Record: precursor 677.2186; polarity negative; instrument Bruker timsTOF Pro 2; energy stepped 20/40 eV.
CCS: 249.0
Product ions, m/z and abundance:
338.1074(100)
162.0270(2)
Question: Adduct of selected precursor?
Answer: [2M-H]-
Question: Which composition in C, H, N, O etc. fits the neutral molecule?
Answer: C16H21NO5S
Question: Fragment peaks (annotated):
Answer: 338.1074 C16H20NO5S-
